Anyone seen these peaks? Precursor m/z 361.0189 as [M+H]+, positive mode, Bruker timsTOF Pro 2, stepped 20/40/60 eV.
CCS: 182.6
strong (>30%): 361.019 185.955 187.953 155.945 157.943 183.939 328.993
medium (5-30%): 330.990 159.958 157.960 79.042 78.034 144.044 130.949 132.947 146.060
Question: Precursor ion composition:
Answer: C16H14BrN2O3+
Question: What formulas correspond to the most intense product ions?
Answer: 185.955 C6H5BrNO+; 183.939 C6H3BrNO+; 155.945 C5H3BrN+
Question: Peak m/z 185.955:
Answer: C6H5BrNO+
Question: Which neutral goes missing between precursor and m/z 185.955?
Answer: C10H9NO2
Question: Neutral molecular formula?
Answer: C16H13BrN2O3
Question: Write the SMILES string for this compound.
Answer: COC(=O)c1ccc2c(c1)CCN2C(=O)c1cncc(Br)c1
